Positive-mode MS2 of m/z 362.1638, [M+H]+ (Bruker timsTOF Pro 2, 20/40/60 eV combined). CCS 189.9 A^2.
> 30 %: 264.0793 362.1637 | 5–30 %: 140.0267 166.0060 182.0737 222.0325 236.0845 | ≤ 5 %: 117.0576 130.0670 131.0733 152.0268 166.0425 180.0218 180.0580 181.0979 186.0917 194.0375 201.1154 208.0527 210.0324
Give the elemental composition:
C19H24ClN3O2
Structure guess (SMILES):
CC(C)(C)c1noc(CCC(=O)N2CCCCc3c(Cl)cccc32)n1
